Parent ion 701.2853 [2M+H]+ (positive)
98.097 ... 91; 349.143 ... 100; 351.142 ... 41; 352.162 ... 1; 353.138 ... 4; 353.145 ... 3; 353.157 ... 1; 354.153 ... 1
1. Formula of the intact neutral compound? C18H23ClN2O3
2. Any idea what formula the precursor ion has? C36H47Cl2N4O6+
3. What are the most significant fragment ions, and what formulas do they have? 98.097 C6H12N+
4. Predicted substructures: amide, lactam, alcohol, benzene ring, aryl chloride
5. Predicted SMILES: O=C(c1cc(N2CCCC2=O)ccc1Cl)N1CCCCC(CO)C1
6. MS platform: Bruker timsTOF Pro 2
7. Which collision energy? 40 eV
8. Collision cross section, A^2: 254.6
